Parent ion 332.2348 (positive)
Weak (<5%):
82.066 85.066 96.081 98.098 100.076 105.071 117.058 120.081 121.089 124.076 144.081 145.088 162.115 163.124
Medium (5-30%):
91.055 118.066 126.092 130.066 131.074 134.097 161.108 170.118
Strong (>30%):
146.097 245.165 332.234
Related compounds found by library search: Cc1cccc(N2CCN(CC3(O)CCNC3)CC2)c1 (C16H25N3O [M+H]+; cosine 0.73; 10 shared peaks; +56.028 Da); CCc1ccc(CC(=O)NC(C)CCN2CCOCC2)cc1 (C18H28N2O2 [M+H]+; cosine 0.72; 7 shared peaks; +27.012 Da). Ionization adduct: [M+H]+. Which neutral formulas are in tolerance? C16H30FN3O3 (+1.2 ppm), C19H29N3O2 (+4.7 ppm), C16H33N3O2S (-5.5 ppm), C12H26FN9O (+9.3 ppm); 14 CHNOPSFCl formulas within 10 ppm. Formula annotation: C19H29N3O2. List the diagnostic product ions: 91.055 = benzyl/tropylium. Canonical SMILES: C(=O)(CCCCN1CCOCC1)N1CCN(C)c2ccccc2C1. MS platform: Bruker timsTOF Pro 2. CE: stepped 20/40/60 eV. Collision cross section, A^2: 180.5.
